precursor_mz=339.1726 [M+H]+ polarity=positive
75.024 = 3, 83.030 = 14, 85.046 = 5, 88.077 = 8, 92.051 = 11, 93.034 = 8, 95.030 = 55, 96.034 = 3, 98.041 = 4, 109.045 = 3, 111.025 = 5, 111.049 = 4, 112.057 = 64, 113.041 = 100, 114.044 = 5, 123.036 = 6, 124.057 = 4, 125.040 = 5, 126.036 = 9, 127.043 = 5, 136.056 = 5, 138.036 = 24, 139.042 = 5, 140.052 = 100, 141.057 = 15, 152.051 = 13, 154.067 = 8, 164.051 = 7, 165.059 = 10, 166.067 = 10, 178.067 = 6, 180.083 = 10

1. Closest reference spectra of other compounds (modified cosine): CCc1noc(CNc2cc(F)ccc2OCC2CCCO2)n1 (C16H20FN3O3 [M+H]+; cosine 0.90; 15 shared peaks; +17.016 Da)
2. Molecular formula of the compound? C17H23FN2O4
3. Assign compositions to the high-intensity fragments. 140.052 C7H7FNO+; 113.041 C6H6FO+; 112.057 C6H7FN+
4. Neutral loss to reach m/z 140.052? C10H17NO3
5. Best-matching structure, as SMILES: C1COC(COc2ccc(F)cc2NCC(=O)N2CCOCC2)C1
6. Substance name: 2-({5-fluoro-2-[(oxolan-2-yl)methoxy]phenyl}amino)-1-(morpholin-4-yl)ethan-1-one
7. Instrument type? Bruker timsTOF Pro 2
8. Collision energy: 60 eV
9. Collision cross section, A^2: 181.4
